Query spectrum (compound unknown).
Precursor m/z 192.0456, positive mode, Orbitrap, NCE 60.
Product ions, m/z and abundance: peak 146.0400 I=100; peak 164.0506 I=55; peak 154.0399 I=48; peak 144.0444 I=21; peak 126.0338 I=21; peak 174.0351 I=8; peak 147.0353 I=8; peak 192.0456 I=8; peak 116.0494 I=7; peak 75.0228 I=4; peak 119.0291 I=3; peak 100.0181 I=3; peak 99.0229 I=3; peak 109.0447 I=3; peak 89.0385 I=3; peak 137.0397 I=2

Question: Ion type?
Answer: [M+H]+
Question: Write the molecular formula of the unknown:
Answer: C10H6FNO2
Question: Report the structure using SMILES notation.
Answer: O=C(O)c1cc(F)cc2cccnc12
